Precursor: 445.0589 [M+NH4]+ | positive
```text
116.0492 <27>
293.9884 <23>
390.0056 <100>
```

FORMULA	C16H13BrF3N5O
PRECURSOR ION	C16H17BrF3N6O+
SMILES	N#CCNC(=O)c1nn2c(c1Br)NC(c1ccccc1)CC2C(F)(F)F
INSTRUMENT	Orbitrap ID-X
COLLISION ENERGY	NCE 60
